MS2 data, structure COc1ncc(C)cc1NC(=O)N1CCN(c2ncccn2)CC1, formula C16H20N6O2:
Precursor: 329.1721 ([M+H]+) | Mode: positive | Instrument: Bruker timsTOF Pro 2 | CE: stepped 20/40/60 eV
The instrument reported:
191.0940(1.00),122.0720(0.56),165.1143(0.37),165.0667(0.31),150.0431(0.27),149.0831(0.27),148.0875(0.18),95.0611(0.05)
